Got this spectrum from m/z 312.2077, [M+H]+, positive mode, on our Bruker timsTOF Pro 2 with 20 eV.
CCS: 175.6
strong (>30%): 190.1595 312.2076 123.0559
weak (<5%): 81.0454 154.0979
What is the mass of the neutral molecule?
311.1998
MolecularFormula:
C19H25N3O
Assign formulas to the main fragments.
190.1595 C13H20N+; 123.0559 C6H7N2O+; 81.0454 C4H5N2+
What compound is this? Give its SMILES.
CN(C(=O)CCc1c[nH]cn1)C1CCCC1Cc1ccccc1
